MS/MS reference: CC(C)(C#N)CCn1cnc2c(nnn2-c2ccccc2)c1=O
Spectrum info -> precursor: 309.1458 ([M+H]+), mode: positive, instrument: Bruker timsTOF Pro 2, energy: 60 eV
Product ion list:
77.039:46[C6H5+] 89.039:42 103.042:40 104.050:59 114.035:59 116.050:58 129.046:11 130.053:22 131.061:100 132.045:11 141.046:81 143.037:9 143.061:43 158.049:22 159.056:14 168.057:44 169.040:14 184.051:10 185.059:20[C8H5N6+] 186.067:8
